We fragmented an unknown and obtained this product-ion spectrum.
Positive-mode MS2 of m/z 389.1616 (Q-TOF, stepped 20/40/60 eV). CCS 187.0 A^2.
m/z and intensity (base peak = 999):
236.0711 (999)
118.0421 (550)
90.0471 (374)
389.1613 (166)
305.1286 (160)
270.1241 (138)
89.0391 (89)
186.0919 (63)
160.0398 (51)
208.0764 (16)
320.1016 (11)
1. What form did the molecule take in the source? [M+H]+
2. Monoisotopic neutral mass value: 388.1535
3. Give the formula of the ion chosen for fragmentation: C22H21N4O3+
4. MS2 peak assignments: 305.1286 C19H17N2O2+; 270.1241 C15H16N3O2+; 236.0711 C15H10NO2+; 90.0471 C7H6+; 89.0391 C7H5+
5. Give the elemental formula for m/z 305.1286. C19H17N2O2+
6. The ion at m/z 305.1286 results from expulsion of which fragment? C3H4N2O
7. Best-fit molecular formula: C22H20N4O3
8. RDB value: 15
9. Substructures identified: amide; nitrile; benzene ring; pyrrolidine
10. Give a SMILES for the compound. Cc1nnc(C2CCCN2C(=O)c2cccc(COc3cccc(C#N)c3)c2)o1
